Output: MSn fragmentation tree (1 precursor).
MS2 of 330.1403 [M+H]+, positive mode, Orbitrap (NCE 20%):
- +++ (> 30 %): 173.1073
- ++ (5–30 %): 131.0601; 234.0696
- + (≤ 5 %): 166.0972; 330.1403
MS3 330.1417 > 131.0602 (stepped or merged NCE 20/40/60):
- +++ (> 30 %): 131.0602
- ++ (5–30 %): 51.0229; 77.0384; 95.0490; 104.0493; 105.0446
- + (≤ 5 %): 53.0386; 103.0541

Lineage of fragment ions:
C18H18F2N3O+ -(C10H11F2NO)-> C8H7N2+
Which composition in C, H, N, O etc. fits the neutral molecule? C18H17F2N3O. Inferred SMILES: CC(C)n1nc(CNC(=O)c2ccc(F)c(F)c2)c2ccccc21. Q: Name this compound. 3,4-DIFLUORO-N-{[1-(PROPAN-2-YL)-1H-INDAZOL-3-YL]METHYL}BENZAMIDE.
